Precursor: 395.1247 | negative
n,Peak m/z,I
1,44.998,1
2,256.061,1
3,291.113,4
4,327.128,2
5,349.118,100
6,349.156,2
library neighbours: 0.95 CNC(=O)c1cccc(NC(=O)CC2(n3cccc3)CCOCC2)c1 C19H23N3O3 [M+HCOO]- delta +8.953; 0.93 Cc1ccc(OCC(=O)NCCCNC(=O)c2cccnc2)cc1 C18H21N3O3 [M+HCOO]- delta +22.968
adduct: [M+HCOO]-
formula: C20H18N2O4
precursor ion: C21H19N2O6-
fragments: 349.118 C20H17N2O4-
groups: amide; benzene ring; furan
smiles: O=C(COc1ccccc1)Nc1cccc(C(=O)NCc2ccco2)c1
instrument: Orbitrap ID-X
collision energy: NCE 15%
